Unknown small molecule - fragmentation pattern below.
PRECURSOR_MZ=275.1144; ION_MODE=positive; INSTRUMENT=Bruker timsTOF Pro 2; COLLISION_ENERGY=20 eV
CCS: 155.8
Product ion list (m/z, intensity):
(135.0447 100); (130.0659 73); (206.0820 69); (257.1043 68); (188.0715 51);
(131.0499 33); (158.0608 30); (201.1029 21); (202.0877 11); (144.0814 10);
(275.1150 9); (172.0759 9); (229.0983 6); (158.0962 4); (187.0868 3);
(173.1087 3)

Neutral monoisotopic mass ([M+H]+): 275.1144 - 1.0073 = 274.1071 Da
Q: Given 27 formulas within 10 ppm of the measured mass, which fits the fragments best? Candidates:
C6H20ClN6O2P -1.0 ppm, 78%
C8H17F3N4OS -1.4 ppm, 67%
C13H14N4O3 +1.9 ppm, 99%
C8H15ClN8O +5.1 ppm, 73%
Fragments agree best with C13H14N4O3, which has 9 rings plus double bonds and a +1.9 ppm error.
How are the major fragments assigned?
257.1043 C13H13N4O2+, loss of water (H2O)
206.0820 C11H12NO3+, loss of C2H3N3
188.0715 C11H10NO2+, loss of C2H5N3O
158.0608 C10H8NO+, loss of C3H7N3O2
135.0447 C8H7O2+, loss of C5H8N4O
131.0499 C9H7O+, loss of C4H8N4O2
130.0659 C9H8N+, loss of C4H7N3O3
Explained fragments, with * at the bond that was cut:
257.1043 *C(=O)c1cccc(CNC(=O)CCn2ccnn2)c1
206.0820 *CCC(=O)NCc1cccc(C(=O)O)c1
188.0715 *CCC(=O)NCc1cccc(C(*)=O)c1
158.0608 *CCC(=O)NCc1cccc(*)c1
These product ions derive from O=C(CCn1ccnn1)NCc1cccc(C(=O)O)c1, molecular formula C13H14N4O3.
